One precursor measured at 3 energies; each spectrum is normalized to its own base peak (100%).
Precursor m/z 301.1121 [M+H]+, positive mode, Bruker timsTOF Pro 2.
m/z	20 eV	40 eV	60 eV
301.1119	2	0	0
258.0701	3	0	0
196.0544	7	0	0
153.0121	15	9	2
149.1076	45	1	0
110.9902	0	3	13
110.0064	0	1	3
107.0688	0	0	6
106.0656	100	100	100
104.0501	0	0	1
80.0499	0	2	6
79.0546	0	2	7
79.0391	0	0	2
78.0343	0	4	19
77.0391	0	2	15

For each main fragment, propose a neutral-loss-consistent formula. 153.0121 C6H5N2OS+; 149.1076 C9H13N2+; 106.0656 C7H8N+; 78.0343 C5H4N+; 77.0391 C6H5+. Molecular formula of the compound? C15H16N4OS. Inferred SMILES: CC(c1cccnc1)N(C)Cc1nnc(-c2cccs2)o1.
